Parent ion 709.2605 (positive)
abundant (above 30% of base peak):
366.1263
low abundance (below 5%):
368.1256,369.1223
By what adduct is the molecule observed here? [2M+Na]+. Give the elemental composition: C18H21N3O2S. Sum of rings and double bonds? 10. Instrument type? Bruker timsTOF Pro 2. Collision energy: 20 eV. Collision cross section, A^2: 262.0.
